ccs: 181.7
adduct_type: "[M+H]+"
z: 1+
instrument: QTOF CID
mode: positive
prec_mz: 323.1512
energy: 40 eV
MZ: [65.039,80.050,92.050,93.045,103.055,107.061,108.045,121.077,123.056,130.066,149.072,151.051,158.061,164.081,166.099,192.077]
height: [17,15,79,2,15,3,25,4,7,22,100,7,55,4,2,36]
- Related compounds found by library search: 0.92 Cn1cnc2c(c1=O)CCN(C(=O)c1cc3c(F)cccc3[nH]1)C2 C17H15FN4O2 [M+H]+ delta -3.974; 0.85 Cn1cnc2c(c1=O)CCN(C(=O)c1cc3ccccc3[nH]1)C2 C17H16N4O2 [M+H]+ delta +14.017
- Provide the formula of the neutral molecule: C18H18N4O2
- Main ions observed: 192.077 C9H10N3O2+, 164.081 C8H10N3O+, 158.061 C10H8NO+, 149.072 C8H9N2O+, 130.066 C9H8N+, 123.056 C6H7N2O+, 121.077 C7H9N2+, 108.045 C6H6NO+
- Putative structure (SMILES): Cc1ccc2cc(C(=O)N3CCc4c(ncn(C)c4=O)C3)[nH]c2c1
